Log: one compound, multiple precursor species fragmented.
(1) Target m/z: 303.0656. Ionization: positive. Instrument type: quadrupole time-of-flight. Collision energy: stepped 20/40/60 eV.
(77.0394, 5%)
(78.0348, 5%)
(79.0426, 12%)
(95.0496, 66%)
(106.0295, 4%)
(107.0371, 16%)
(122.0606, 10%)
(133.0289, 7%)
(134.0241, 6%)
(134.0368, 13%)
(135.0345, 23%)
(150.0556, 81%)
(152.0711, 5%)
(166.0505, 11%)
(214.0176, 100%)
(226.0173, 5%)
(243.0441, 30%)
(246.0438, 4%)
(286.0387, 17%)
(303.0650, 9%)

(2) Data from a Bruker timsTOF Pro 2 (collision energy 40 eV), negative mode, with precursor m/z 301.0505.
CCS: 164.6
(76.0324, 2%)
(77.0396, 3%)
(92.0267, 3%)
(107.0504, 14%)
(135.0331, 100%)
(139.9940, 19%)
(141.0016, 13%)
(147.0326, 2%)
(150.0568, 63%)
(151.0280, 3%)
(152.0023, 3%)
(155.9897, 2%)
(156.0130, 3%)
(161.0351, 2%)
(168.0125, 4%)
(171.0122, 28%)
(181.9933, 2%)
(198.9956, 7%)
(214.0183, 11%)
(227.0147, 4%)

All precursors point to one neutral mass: 302.0583 from 303.0656 as [M+H]+; 302.0578 from 301.0505 as [M-H]-.
{"formula": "C11H14N2O6S", "fragments": "from the [M+H]+ precursor, 286.0387 C11H12NO6S+; 243.0441 C9H11N2O4S+; 214.0176 C8H8NO4S+; 150.0556 C8H8NO2+; 107.0371 C6H5NO+", "smiles": "NC(=O)c1cc(S(=O)(=O)NCC(=O)OC)ccc1OC", "name": "methyl 2-(3-carbamoyl-4-methoxybenzenesulfonamido)acetate"}
